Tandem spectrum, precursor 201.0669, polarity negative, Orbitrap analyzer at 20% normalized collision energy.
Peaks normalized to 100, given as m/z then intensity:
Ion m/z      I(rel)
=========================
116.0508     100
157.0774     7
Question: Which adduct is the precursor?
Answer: [M-H]-
Question: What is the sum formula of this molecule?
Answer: C11H10N2O2
Question: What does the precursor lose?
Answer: CO2 (carbon dioxide) to 157.0774
Question: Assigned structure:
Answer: Cc1ccn(-c2ccccc2C(=O)O)n1
Question: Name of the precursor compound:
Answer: 2-(3-methyl-1H-pyrazol-1-yl)benzoic acid
